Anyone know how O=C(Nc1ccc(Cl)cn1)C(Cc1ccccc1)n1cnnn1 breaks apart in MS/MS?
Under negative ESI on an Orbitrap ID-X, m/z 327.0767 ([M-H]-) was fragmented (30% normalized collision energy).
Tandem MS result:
41.014 4
69.020 100
127.006 6
208.015 11
257.048 19
